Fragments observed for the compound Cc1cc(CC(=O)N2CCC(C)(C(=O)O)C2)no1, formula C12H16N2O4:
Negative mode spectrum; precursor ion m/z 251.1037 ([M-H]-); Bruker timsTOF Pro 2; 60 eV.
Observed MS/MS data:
abundant: [82.029 [C4H4NO-]	128.072 [C6H10NO2-]]
less abundant: [81.021	97.039 [C4H5N2O-]]
low abundance: [94.030 [C5H4NO-]	139.049]
